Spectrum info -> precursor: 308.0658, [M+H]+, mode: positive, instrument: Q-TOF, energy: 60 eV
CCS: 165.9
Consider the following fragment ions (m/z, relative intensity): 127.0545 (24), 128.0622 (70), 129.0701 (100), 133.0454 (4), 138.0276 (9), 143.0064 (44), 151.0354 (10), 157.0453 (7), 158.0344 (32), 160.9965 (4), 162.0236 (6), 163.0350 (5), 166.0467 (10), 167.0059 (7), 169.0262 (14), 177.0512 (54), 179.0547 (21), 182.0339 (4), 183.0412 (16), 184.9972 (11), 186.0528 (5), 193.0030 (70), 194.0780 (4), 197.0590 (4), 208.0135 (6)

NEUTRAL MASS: 307.0587
FORMULA: C13H13ClF3NO2
SMILES: O=C(CO)NCC1(c2cc(C(F)(F)F)ccc2Cl)CC1
